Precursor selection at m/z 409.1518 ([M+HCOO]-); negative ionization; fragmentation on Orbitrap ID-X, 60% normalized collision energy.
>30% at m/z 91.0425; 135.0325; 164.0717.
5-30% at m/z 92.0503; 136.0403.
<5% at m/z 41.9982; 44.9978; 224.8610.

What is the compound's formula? C20H20N4O3. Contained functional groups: ester; urea; benzene ring; pyrazole. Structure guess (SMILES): C(NC(=O)Nc1ccc(C(=O)OCC)cc1)c1ccc(-n2cccn2)cc1.
